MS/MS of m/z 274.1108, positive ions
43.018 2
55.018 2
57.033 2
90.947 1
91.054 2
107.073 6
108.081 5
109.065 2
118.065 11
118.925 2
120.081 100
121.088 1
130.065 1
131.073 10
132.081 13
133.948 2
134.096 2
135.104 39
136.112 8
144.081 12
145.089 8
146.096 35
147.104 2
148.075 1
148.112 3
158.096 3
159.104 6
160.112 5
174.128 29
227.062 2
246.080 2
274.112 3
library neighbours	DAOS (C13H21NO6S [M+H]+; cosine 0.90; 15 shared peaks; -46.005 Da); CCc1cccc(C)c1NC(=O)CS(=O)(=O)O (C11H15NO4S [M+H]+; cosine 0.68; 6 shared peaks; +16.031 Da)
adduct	[M+H]+
formula	C12H19NO4S
fragments	146.096 C10H12N+, 135.104 C9H13N+, 120.081 C8H10N+
groups	alcohol, aniline nitrogen, sulfonic acid, benzene ring
smiles	CCN(CC(O)CS(=O)(=O)O)c1cccc(C)c1
name	N-Ethyl-N-(2-hydroxy-3-sulfopropyl)-3-toluidine
instrument	Orbitrap ID-X
collision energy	45% (normalized)
